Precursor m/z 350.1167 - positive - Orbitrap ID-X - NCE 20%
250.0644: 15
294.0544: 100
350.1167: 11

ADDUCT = [M+H]+
CANDIDATE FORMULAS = C16H19N3O4S (-0.6 ppm), C13H20FN3O5S (-3.9 ppm), C15H22F2NO2PS (+5.0 ppm), C8H18ClF2N7O4 (+5.0 ppm); 44 CHNOPSFCl formulas within 5 ppm
FORMULA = C16H19N3O4S
FRAGMENTS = 294.0544 C12H12N3O4S+, 250.0644 C11H12N3O2S+
SMILES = CC(C)(C)OC(=O)N1CCc2nc(NC(=O)c3ccoc3)sc2C1
